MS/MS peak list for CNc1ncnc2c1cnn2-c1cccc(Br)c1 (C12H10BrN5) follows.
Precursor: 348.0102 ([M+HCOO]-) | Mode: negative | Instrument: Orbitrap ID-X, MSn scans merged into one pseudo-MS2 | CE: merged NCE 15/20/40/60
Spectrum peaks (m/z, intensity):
moz 44.998; intensity 0.13
moz 64.007; intensity 0.12
moz 65.014; intensity 0.10
moz 78.919; intensity 1.00
moz 79.030; intensity 0.10
moz 92.025; intensity 0.03
moz 180.044; intensity 0.09
moz 194.956; intensity 0.04
moz 218.956; intensity 0.17
moz 258.962; intensity 0.03
moz 285.973; intensity 0.05
moz 302.005; intensity 1.00
